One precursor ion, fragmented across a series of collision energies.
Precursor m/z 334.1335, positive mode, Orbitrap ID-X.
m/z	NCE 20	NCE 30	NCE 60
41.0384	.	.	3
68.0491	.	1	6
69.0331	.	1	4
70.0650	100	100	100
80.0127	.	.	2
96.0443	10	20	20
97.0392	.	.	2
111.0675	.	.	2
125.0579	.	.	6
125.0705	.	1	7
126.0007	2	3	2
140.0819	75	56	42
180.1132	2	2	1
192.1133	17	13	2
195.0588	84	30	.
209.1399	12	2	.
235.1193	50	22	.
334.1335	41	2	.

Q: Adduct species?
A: [M+H]+
Q: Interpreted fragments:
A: 235.1193 C11H15N4O2+; 209.1399 C10H17N4O+; 195.0588 C9H11N2OS+; 192.1133 C10H14N3O+; 140.0819 C6H10N3O+; 96.0443 C5H6NO+; 70.0650 C4H8N+
Q: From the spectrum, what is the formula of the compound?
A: C15H19N5O2S
Q: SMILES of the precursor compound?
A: CN(C)c1ccc(OC2CCN(C(=O)Nc3cccs3)C2)nn1
